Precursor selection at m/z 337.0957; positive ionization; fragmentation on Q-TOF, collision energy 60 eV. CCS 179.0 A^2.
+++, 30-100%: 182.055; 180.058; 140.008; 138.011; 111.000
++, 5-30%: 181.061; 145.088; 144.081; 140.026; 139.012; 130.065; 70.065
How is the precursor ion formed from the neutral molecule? [M+H]+
Computed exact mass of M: 336.0877
Chemical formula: C16H17ClN2O4
Molecular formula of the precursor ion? C16H18ClN2O4+
Propose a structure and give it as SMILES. O=C(O)C1CC1C(=O)NC1CCCN(c2ccccc2Cl)C1=O
Name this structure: 2-{[1-(2-chlorophenyl)-2-oxopiperidin-3-yl]carbamoyl}cyclopropane-1-carboxylic acid
